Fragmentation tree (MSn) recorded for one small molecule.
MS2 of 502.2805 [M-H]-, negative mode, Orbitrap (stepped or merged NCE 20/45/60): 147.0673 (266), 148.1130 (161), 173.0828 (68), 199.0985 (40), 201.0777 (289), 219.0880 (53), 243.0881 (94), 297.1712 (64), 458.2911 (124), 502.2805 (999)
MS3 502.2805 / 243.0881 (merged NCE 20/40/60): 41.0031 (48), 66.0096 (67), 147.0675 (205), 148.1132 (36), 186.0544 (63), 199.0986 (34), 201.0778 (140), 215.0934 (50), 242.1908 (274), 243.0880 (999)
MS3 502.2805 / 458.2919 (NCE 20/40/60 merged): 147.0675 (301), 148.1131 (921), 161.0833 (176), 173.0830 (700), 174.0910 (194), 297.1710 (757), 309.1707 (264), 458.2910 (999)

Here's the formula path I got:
C29H36N5O3-, minus C17H25NO gives C12H11N4O2-
C29H36N5O3-, minus CO2 gives C28H36N5O-
1. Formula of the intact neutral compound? C29H37N5O3
2. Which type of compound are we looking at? Organoheterocyclic compounds / Triazolopyrimidines
3. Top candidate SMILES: OC1=C(Cc2nc3nc(C)cc(C)n3n2)C(=O)OC(CCc2cc(CC)nc(CC)c2)(C2CCCC2)C1
4. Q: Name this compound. Filibuvir
